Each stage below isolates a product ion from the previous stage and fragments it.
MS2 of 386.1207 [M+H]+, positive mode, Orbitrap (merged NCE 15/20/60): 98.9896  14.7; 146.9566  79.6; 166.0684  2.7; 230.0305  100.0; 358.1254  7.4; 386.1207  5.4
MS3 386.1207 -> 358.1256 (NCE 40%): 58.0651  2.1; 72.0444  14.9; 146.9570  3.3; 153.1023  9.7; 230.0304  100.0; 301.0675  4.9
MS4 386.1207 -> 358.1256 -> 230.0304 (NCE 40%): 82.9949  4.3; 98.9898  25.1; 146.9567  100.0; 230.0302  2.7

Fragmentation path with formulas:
C16H24N3O4S2+ -(CO)-> C15H24N3O3S2+ -(C6H12N2O)-> C9H12NO2S2+
Formula: C16H23N3O4S2
Smiles: CC1(C)C(=O)NCCN1C(=O)C1CCCCN1S(=O)(=O)c1cccs1
